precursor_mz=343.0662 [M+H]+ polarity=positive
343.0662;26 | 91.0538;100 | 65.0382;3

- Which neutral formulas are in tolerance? C18H15ClN2OS (-1.3 ppm), C11H15FO11 (-2.7 ppm), C9H14ClF2N6O2P (+4.9 ppm); 58 CHNOPSFCl formulas within 5 ppm
- Top-ranked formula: C18H15ClN2OS
- Characteristic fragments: 91.0538 = benzyl/tropylium
- Give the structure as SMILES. O=c1cnn(Cc2ccccc2)c(Cl)c1SCc1ccccc1
- MS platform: Orbitrap ID-X
- CE: merged NCE 20/30/60
